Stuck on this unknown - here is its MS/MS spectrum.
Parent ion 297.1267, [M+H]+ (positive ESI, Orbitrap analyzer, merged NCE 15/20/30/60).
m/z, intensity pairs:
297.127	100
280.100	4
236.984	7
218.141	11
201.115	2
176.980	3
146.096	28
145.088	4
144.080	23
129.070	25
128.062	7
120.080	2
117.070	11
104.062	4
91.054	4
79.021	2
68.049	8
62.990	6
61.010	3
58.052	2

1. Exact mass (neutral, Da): 296.1195
2. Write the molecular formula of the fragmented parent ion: C14H21N2O3S+
3. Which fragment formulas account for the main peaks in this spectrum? 218.141 C13H18N2O+; 146.096 C10H12N+; 144.080 C10H10N+; 129.070 C10H9+; 117.070 C9H9+
4. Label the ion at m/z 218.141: C13H18N2O+
5. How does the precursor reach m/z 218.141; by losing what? CH3O2S
6. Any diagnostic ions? 91.054 = benzyl/tropylium
7. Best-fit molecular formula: C14H20N2O3S
8. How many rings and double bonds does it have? 6
9. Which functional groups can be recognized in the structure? amide; primary amine; benzene ring; pyrrolidine
10. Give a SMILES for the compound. CC(C(=O)N1CC(N)C(c2ccccc2)C1)S(C)(=O)=O
